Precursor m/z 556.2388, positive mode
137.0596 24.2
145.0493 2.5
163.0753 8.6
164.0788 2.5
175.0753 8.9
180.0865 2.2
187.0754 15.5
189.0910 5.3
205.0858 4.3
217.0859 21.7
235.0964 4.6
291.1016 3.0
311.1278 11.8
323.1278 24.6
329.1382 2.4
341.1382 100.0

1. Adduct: [M+NH4]+
2. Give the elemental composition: C26H34O12
3. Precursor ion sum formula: C26H38NO12+
4. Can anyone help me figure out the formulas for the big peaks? 341.1382 C20H21O5+, 323.1278 C20H19O4+, 217.0859 C13H13O3+, 187.0754 C12H11O2+, 137.0596 C8H9O2+
5. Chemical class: Lignans, neolignans and related compounds > Lignan glycosides
6. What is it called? Olivil 4'-O-beta-D-glucopyranoside
7. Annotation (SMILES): COc1cc(CC2(O)COC(c3ccc(OC4OC(CO)C(O)C(O)C4O)c(OC)c3)C2CO)ccc1O
8. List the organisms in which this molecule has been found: Eucommia ulmoides, Cerbera manghas
9. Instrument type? Orbitrap ID-X
10. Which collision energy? NCE 20
